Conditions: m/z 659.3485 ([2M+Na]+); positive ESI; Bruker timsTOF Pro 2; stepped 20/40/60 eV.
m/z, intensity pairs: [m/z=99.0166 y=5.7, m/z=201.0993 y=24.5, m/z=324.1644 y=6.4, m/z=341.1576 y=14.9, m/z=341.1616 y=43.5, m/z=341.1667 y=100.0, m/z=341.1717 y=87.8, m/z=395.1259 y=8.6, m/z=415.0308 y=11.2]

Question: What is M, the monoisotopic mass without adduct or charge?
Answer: 318.1804
Question: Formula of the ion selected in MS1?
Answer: C30H44N12NaO4+
Question: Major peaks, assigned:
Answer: 201.0993 C10H14N2NaO+
Question: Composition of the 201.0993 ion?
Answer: C10H14N2NaO+
Question: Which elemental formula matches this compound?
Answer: C15H22N6O2
Question: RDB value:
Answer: 8
Question: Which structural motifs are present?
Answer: amide; piperazine
Question: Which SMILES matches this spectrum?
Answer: O=C(Cn1cnnn1)N1CCN(C(=O)C(C2CC2)C2CC2)CC1
